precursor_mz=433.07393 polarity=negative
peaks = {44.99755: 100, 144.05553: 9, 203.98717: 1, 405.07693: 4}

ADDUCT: [M+HCOO]-
NEUTRAL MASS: 388.0761
FORMULA: C18H17ClN4O2S
GROUPS: sulfonamide; benzene ring; aryl chloride
SMILES: Cc1ccc(Cl)cc1S(=O)(=O)N1CC(n2cc(-c3ccccc3)nn2)C1
INSTRUMENT: Orbitrap ID-X
COLLISION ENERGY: NCE 20
